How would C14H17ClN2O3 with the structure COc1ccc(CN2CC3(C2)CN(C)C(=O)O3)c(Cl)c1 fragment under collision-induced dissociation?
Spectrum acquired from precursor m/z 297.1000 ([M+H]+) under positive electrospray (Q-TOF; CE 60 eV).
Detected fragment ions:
155.026 100
91.055 63
112.008 41
125.016 18
77.039 18
105.034 17
89.039 9
99.000 7
140.003 7
120.057 4
111.000 3
65.039 3
Ion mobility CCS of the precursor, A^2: 171.7
